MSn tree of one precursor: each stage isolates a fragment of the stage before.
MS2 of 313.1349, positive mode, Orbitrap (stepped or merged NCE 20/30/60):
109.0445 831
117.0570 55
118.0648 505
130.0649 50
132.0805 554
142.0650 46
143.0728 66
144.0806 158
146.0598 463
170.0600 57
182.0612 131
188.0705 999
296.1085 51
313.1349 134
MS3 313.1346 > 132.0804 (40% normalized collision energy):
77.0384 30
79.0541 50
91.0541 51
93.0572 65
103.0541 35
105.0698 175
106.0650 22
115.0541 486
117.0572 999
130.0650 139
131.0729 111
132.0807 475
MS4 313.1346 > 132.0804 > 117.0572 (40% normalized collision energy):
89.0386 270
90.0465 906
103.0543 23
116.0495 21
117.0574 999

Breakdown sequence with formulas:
C18H18FN2O2+ -(C9H8FNO2)-> C9H10N+ -(CH3)-> C8H7N+
1. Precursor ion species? [M+H]+
2. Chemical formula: C18H17FN2O2
3. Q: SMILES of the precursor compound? O=C(O)C(Cc1c[nH]c2ccccc12)NCc1ccccc1F
4. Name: N-(2-fluorobenzyl)tryptophan
